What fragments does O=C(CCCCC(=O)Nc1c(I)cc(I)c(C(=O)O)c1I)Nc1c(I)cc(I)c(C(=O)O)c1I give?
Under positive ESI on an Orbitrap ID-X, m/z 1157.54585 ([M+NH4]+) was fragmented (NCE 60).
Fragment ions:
mz <- c(154.06442, 155.07170, 83.04845)
i <- c(100, 81, 77)
